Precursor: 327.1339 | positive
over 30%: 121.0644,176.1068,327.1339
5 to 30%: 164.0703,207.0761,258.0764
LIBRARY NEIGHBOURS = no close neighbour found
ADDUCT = [M+H]+
FORMULA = C18H18N2O4
SMILES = COc1ccccc1CN(C(=O)c1cncc(C(=O)O)c1)C1CC1
INSTRUMENT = Orbitrap ID-X
COLLISION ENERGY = NCE 20
